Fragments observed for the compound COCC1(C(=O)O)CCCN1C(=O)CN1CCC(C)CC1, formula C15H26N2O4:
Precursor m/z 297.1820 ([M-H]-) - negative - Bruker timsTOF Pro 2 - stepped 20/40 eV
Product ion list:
138.092 100% [C8H12NO-] | 297.183 54% [C15H25N2O4-] | 158.082 53% [C7H12NO3-] | 221.164 31% [C13H21N2O-] | 82.067 26% [C5H8N-] | 221.172 9%
Ion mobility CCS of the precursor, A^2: 174.2
